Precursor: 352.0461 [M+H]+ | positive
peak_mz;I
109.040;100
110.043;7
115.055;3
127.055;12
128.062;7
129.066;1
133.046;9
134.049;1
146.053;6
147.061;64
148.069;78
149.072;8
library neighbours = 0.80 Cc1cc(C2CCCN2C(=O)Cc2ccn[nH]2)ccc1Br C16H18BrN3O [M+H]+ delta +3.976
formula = C15H15BrFN3O
precursor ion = C15H16BrFN3O+
smiles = Cc1cc(C(=O)NC2CC(c3ccc(F)c(Br)c3)C2)[nH]n1
instrument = Bruker timsTOF Pro 2
collision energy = 40 eV
ccs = 180.9
